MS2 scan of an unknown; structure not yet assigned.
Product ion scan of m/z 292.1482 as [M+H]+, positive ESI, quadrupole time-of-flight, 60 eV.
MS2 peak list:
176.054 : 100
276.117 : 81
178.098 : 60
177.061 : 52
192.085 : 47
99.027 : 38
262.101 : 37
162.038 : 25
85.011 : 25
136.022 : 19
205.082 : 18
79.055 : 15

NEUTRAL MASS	291.1405
PRECURSOR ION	C15H22N3OS+
FORMULA	C15H21N3OS
GROUPS	thiazole
SMILES	CC(C)(C)c1csc(-c2c(CC)c(CC)n[nH]c2=O)n1
NAME	4-(4-tert-butyl-1,3-thiazol-2-yl)-5,6-diethyl-2,3-dihydropyridazin-3-one
